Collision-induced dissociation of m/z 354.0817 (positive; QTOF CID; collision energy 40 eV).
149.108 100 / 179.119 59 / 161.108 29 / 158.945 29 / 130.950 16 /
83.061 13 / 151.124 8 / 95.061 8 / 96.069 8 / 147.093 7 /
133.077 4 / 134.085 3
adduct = [M+H]+
formula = C15H20BrN3O2
fragments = 179.119 C10H15N2O+, 161.108 C10H13N2+, 158.945 C5H4BrO+, 149.108 C9H13N2+, 130.950 C4H4Br+
rdbe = 7
groups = secondary amine; furan; imidazole; aryl bromide
smiles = Cn1ccnc1C(NCc1ccc(Br)o1)C1CCOCC1
name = [(5-bromofuran-2-yl)methyl][(1-methyl-1H-imidazol-2-yl)(oxan-4-yl)methyl]amine
